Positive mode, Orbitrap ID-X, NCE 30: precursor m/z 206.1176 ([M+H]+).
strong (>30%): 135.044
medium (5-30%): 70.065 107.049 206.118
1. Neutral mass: 205.1103
2. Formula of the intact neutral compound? C12H15NO2
3. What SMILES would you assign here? O=C(O)c1ccc(CN2CCCC2)cc1
